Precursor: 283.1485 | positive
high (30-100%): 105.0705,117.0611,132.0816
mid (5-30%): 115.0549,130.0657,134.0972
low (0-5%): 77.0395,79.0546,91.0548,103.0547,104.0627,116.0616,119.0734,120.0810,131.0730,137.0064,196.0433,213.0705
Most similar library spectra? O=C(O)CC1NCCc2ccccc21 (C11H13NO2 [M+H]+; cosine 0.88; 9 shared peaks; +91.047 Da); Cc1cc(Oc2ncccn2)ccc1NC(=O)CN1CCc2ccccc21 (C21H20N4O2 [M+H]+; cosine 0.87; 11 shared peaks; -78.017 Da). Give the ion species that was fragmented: [M+H]+. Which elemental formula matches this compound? C14H22N2O2S. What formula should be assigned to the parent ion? C14H23N2O2S+. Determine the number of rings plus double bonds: 5. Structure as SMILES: CC(C)C(C)NS(=O)(=O)N1CCc2ccccc2C1. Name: N-(3-methylbutan-2-yl)-1,2,3,4-tetrahydroisoquinoline-2-sulfonamide. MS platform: Bruker timsTOF Pro 2. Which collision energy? 40 eV. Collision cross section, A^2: 162.6.
